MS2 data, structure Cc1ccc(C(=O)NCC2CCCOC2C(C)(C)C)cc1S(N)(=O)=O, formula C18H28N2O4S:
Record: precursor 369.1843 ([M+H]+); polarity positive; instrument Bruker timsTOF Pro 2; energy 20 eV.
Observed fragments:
strong (>30%): 369.185 215.049 198.023 155.144
medium (5-30%): 227.049 137.133 99.081 71.049
weak (<5%): 217.046 200.020 85.065 81.070
Ion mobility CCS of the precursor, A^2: 188.7
